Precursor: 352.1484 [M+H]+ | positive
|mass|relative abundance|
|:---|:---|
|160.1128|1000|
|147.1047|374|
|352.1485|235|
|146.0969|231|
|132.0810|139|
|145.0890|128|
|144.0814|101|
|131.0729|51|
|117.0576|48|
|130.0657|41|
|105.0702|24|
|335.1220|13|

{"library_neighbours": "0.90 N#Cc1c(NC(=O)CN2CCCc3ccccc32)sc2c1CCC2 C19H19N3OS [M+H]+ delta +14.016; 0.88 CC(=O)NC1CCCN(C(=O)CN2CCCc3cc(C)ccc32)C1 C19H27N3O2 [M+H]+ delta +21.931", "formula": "C20H21N3OS", "fragments": "160.1128 C11H14N+, 147.1047 C10H13N+, 146.0969 C10H12N+, 145.0890 C10H11N+, 144.0814 C10H10N+, 132.0810 C9H10N+, 131.0729 C9H9N+, 117.0576 C8H7N+", "smiles": "Cc1ccc2c(c1)CCCN2CC(=O)Nc1sc2c(c1C#N)CCC2", "instrument": "Bruker timsTOF Pro 2", "collision_energy": "20/40/60 eV combined", "ccs": "187.3"}
